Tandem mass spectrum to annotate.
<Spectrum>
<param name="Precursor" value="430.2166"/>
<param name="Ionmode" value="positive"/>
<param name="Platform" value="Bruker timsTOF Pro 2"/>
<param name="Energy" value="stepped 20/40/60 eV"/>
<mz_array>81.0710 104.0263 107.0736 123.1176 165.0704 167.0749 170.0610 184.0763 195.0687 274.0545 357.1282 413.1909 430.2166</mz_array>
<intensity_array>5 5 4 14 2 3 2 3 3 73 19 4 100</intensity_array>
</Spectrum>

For [M+H]+ the neutral molecule weighs 430.2166 - 1.0073 = 429.2093.
Of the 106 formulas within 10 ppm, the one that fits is C23H31N3O3S (+1.7 ppm, RDBE 10).
Fragment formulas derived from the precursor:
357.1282 C19H21N2O3S+, loss of C4H11N
274.0545 C14H12NO3S+, loss of C9H20N2
123.1176 C9H15+, loss of C14H17N3O3S
107.0736 C7H9N+, loss of C16H23N2O3S
81.0710 C6H9+, loss of C17H23N3O3S
Answer: C23H31N3O3S, Cc1cccc(NS(=O)(=O)c2cccc(C(=O)NC3CC(C)(C)NC(C)(C)C3)c2)c1
